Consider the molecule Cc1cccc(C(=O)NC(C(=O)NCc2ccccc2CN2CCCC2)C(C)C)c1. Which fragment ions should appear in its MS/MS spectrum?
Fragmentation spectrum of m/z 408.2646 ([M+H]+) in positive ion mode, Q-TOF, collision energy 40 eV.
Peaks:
**Intense** 119.0496 [C8H7O+],174.1285 [C12H16N+],190.1234 [C12H16NO+]
**Moderate** 91.0543 [C7H7+],93.0699 [C7H9+],105.0702 [C8H9+],120.0811 [C8H10N+]
**Faint** 121.0655 [C8H9O+],191.1547 [C12H19N2+],408.2642 [C25H34N3O2+]
Ion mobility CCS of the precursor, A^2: 199.1
